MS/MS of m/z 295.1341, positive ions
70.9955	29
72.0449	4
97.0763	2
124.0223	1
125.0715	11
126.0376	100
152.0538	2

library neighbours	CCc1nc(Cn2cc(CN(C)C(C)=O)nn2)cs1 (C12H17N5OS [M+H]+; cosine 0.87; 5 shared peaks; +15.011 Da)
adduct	[M+H]+
neutral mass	294.1263
candidate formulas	C12H24ClN2O2P (+1.5 ppm), C12H18N6OS (+1.8 ppm), C19H18O3 (+4.2 ppm), C17H15FN4 (-4.3 ppm), C14H27ClS2 (+8.7 ppm); 30 CHNOPSFCl formulas within 10 ppm
formula	C12H18N6OS
smiles	n1c(Cn2cc(CNC(=O)N(C)C)nn2)csc1CC
instrument	Bruker timsTOF Pro 2
collision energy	40 eV
ccs	172.2
